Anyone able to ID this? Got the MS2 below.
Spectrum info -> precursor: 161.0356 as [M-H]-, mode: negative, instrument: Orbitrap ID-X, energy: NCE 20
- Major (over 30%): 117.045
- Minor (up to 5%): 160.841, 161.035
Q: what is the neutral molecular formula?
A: C8H6N2O2
Q: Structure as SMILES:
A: OC(=O)c1n[nH]c2ccccc12
Q: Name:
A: Indazole-3-carboxylic acid
